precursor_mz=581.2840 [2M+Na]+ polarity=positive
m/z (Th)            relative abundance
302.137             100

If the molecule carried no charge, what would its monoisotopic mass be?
279.1471
Provide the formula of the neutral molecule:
C15H21NO4
Identify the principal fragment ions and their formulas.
302.137 C15H21NNaO4+
Which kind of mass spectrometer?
Bruker timsTOF Pro 2
Collision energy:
40 eV
Collision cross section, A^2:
239.3
